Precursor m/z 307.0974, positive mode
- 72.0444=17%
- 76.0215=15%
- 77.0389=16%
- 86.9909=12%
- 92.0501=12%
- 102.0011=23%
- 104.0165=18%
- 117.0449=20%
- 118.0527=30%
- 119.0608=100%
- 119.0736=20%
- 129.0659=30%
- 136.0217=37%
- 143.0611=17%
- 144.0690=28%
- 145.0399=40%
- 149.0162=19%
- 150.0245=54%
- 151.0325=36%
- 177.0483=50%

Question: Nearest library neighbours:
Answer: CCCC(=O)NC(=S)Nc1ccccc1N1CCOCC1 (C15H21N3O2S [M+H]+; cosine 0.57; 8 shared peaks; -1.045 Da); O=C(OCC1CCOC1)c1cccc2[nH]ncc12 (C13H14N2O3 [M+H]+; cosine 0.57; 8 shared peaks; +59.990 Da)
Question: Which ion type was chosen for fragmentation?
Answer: [M+H]+
Question: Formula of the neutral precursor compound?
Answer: C12H14N6O2S
Question: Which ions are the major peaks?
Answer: 129.0659 C5H9N2O2+, 104.0165 C3H6NOS+, 102.0011 C3H4NOS+, 86.9909 C3H3OS+, 77.0389 C6H5+, 76.0215 C2H6NS+, 72.0444 C3H6NO+
Question: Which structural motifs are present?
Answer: amide, imide, urea, thioether, benzene ring
Question: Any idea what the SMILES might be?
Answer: CNC(=O)NC(=O)C(C)Sc1nnnn1-c1ccccc1
Question: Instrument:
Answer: Bruker timsTOF Pro 2
Question: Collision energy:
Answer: 40 eV
Question: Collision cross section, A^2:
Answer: 168.3
